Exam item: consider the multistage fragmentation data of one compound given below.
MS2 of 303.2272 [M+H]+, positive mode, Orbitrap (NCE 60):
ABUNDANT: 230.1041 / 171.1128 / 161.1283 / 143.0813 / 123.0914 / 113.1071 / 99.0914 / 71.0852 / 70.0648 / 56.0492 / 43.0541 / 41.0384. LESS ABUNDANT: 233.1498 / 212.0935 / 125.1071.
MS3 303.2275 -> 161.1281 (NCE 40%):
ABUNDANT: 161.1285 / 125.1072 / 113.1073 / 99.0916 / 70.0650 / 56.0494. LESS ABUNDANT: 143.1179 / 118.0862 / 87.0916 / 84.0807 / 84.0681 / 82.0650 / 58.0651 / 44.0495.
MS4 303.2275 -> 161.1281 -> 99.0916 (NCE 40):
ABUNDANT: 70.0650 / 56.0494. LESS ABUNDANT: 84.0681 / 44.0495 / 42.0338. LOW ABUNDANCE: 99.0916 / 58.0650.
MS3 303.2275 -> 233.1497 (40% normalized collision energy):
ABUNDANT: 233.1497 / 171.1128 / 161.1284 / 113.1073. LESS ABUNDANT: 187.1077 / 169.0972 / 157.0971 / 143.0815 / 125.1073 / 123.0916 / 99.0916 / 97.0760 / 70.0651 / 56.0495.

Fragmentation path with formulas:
C15H31N2O4+ -(C8H14O2)-> C7H17N2O2+ -(C2H6O2)-> C5H11N2+
C15H31N2O4+ -(C5H10)-> C10H21N2O4+
1. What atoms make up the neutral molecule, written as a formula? C15H30N2O4
2. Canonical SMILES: CCOC(=O)N1CCN(CC(O)COC(C)(C)CC)CC1
